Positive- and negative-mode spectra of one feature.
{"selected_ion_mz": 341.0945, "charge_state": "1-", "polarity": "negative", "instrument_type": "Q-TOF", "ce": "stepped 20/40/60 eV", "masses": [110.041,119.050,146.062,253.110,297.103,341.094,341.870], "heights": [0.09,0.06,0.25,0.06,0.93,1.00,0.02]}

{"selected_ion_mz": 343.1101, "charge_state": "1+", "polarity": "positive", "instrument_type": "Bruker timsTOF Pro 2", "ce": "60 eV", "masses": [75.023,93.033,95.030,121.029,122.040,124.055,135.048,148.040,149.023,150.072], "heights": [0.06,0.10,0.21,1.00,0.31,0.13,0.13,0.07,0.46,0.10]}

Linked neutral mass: 342.1018 from 341.0945 as [M-H]-; 342.1028 from 343.1101 as [M+H]+
Which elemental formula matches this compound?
C18H15FN2O4
Propose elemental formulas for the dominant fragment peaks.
from the [M-H]- precursor, 297.103 C17H14FN2O2-, 146.062 C9H8NO-, 110.041 C6H5FN-
SMILES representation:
O=C(O)c1cccc(C(=O)NC2CCN(c3ccccc3F)C2=O)c1
Exam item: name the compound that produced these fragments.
3-{[1-(2-fluorophenyl)-2-oxopyrrolidin-3-yl]carbamoyl}benzoic acid
